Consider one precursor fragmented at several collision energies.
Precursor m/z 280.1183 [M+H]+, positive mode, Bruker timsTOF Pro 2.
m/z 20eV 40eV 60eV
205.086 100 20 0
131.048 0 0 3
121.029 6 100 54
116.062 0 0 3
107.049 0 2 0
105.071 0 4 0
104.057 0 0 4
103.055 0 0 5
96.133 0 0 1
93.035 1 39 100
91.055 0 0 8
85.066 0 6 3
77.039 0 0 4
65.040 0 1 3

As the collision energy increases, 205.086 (C12H13O3+) gives way to 93.035 (C6H5O+) as the dominant ion.
Formula	C14H17NO5
Smiles	O=C(O)CNC(=O)c1cccc(OCC2CCCO2)c1
